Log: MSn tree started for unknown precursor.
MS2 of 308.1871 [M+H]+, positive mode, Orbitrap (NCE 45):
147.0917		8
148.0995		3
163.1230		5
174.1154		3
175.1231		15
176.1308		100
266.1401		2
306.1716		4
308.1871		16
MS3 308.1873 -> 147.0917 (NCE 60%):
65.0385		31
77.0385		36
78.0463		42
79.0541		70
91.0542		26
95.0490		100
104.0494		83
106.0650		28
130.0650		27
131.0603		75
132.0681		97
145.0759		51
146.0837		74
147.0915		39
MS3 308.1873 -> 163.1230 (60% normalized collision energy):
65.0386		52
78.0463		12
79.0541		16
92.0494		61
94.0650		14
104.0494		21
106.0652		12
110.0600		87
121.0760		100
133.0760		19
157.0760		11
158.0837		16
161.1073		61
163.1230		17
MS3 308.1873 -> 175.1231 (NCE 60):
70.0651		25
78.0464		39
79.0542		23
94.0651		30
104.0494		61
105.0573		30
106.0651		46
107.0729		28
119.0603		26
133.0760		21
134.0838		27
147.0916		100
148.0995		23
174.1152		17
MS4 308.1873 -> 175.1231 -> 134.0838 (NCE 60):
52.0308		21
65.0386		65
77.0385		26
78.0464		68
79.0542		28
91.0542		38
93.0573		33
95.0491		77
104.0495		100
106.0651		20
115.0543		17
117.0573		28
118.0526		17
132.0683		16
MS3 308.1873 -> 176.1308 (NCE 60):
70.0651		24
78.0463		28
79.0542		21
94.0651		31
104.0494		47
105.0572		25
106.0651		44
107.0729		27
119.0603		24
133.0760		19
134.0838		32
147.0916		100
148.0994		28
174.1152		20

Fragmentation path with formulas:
C18H22N5+ -(C9H11N3)-> C9H11N2+
C18H22N5+ -(C8H7N3)-> C10H15N2+
C18H22N5+ -(C7H7N3)-> C11H15N2+ -(C3H5)-> C8H10N2+
C18H22N5+ -(C7H6N3)-> C11H16N2+
Formula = C18H21N5
Smiles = Cc1cc(CNc2ccc(C)c(C#N)n2)cc(N2CCCC2)n1
